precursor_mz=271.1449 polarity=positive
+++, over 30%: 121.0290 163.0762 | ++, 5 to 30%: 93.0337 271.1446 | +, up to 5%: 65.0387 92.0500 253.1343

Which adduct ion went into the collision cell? [M+H]+
Molecular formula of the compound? C16H18N2O2
Which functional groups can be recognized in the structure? amide, benzene ring, pyridine
Propose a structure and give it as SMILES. c1cc(OC(C)C)ccc1C(=O)NCc1ccccn1
Which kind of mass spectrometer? Bruker timsTOF Pro 2
Which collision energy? stepped 20/40/60 eV
CCS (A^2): 169.2
